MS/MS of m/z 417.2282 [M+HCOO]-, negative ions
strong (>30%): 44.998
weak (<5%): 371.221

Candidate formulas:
C23H32O4 (-0.2 ppm), C11H33ClN10S (+0.3 ppm), C13H34Cl2N8 (+4.4 ppm); 19 CHNOPSFCl formulas within 5 ppm
Determine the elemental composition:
C23H32O4
Main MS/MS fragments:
44.998 CHO2-
How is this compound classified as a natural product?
Terpenoids; Steroids; Cardenolides
Which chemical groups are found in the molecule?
lactone, alcohol, steroid-type tetracycle
Putative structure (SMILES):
CC12CCC(O)CC1=CCC1C2CCC2(C)C(C3=CC(=O)OC3)CCC12O
Known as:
Xysmalogenin
Taxa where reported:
Periploca sepium, Gomphocarpus sinaicus and 2 more
MS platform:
Orbitrap ID-X
Collision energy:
NCE 20%
